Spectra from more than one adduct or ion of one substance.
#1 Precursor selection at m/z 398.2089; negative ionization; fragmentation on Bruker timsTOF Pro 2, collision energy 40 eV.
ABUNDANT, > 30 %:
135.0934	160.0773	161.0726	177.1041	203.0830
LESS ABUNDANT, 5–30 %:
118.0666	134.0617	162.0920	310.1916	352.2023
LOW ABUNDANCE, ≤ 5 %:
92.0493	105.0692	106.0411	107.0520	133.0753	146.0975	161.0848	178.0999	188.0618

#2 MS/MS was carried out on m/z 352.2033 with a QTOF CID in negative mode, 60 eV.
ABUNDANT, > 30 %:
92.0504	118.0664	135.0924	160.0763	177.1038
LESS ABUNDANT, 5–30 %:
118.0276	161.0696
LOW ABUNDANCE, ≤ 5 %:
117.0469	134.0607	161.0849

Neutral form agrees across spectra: 353.2107 from 398.2089 as [M+HCOO]-; 353.2106 from 352.2033 as [M-H]-.
1. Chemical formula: C21H27N3O2
2. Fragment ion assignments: from the [M-H]- precursor, 177.1038 C10H13N2O-, 160.0763 C10H10NO-, 135.0924 C8H11N2-, 118.0664 C8H8N-, 92.0504 C6H6N-
3. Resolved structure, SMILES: CC(=O)Nc1cccc(C(C)NC(=O)NC(C)c2cc(C)ccc2C)c1
